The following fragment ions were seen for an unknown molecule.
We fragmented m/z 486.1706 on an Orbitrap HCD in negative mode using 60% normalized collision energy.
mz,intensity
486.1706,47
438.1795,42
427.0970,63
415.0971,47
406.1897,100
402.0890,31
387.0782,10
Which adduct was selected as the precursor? [M-H]-. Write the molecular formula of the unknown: C25H25N7O2S. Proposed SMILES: CN1CCN(c2ccc3nc(-c4ccc5nc(-c6ccc(S(N)(=O)=O)cc6)[nH]c5c4)[nH]c3c2)CC1.
